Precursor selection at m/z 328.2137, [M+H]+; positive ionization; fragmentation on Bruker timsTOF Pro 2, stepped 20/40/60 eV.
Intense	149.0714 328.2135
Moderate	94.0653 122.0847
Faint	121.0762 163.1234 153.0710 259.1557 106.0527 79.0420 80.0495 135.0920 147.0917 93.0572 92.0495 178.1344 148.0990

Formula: C18H25N5O
Groups: amide, aniline nitrogen, pyridine, pyrrolidine, pyrazole
Smiles: Cc1nn(C)c(C)c1C1CCCN1C(=O)c1ccc(N(C)C)nc1
